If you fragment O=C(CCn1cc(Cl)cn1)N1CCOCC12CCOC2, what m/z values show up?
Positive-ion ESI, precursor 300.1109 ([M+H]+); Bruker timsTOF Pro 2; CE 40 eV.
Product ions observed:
83.0501=0.12 [C5H7O+];
98.0609=0.10 [C5H8NO+];
114.0924=0.03 [C6H12NO+];
116.0714=0.04 [C5H10NO2+];
126.0923=0.12 [C7H12NO+];
144.1028=0.27 [C7H14NO2+];
157.0171=0.09 [C6H6ClN2O+];
198.1133=1.00 [C10H16NO3+]
CCS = 166.8
